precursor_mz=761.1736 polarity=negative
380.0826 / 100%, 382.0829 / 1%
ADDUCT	[2M-H]-
FORMULA	C18H15N5O3S
PRECURSOR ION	C36H29N10O6S2-
INSTRUMENT	Bruker timsTOF Pro 2
COLLISION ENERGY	20 eV
CCS	248.8
